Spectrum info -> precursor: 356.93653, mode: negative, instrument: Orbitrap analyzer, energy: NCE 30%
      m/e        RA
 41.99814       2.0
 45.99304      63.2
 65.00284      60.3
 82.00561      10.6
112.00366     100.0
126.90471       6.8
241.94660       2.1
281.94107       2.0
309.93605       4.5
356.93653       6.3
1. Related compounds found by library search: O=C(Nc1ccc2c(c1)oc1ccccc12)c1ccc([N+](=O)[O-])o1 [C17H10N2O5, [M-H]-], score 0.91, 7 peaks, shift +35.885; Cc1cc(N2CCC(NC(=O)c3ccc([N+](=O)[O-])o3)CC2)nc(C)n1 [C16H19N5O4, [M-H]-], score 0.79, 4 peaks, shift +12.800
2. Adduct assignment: [M-H]-
3. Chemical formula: C11H7IN2O4
4. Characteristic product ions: 126.90471 = iodide; 41.99814 = cyanate
5. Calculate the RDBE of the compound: 9
6. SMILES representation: O=C(Nc1ccc(I)cc1)c1ccc([N+](=O)[O-])o1
